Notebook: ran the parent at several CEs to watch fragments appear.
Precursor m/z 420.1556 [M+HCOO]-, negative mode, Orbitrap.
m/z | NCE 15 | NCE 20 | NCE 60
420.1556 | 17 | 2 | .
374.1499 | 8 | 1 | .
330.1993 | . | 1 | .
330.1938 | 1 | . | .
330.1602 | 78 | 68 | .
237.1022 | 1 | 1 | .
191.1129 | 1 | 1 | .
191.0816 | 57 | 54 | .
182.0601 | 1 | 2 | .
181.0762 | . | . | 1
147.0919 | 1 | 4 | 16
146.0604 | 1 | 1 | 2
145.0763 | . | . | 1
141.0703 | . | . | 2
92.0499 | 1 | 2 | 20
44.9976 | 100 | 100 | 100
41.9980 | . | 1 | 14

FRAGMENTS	330.1602 C21H20N3O-, 92.0499 C6H6N-, 44.9976 CHO2-, 41.9980 CNO-
FORMULA	C22H21N3O3
SMILES	O=C(NCc1cccc2ccccc12)NCC1CN(c2ccccc2)C(=O)O1
